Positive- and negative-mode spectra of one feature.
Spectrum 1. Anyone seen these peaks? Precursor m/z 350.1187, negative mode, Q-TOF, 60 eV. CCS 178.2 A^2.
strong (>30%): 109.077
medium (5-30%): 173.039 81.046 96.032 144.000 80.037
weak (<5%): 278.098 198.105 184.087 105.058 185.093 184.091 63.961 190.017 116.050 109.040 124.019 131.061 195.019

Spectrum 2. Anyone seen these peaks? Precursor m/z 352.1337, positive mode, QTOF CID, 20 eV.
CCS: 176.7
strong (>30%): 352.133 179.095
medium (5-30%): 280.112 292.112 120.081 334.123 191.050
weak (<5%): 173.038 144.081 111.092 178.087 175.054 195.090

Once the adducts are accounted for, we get 351.1260 from 350.1187 as [M-H]-, 351.1264 from 352.1337 as [M+H]+.
Formula: C16H21N3O4S
Fragments: from the [M+H]+ precursor, 334.123 C16H20N3O3S+, 292.112 C14H18N3O2S+, 280.112 C13H18N3O2S+, 179.095 C10H13NO2+, 120.081 C8H10N+
Smiles: CCn1cc(S(=O)(=O)N(CCC(=O)O)c2ccccc2C)nc1C
Name: 3-[N-(2-methylphenyl)-1-ethyl-2-methyl-1H-imidazole-4-sulfonamido]propanoic acid
